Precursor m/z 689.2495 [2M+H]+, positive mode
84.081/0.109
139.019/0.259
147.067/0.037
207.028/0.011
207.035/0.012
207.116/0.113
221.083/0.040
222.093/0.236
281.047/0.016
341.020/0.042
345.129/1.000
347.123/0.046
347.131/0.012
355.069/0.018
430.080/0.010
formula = C15H21FN2O4S
fragments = 222.093 C12H13FNO2+, 207.116 C8H19N2O2S+, 139.019 C7H4FO2+, 84.081 C5H10N+
diagnostic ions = 84.081 = tetrahydropyridinium (piperidine type)
rdbe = 6
smiles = O=S(=O)(CC)N(C)C1CCN(C(=O)c2ccc(O)cc2F)CC1
name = N-[1-(2-fluoro-4-hydroxybenzoyl)piperidin-4-yl]-N-methylethane-1-sulfonamide
instrument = Bruker timsTOF Pro 2
collision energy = 20/40/60 eV combined
ccs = 242.0
